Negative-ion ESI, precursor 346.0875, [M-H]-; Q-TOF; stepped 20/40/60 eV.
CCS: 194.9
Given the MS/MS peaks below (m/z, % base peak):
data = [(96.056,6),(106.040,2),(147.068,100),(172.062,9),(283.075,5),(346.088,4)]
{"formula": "C16H15ClFN5O", "fragments": "172.062 C8H6N5-, 147.068 C7H7N4-", "groups": "urea; benzene ring; pyrazole; pyrimidine; aryl fluoride; aryl chloride", "smiles": "Cc1cc2nccc(NC(=O)NC(C)c3c(F)cccc3Cl)n2n1"}
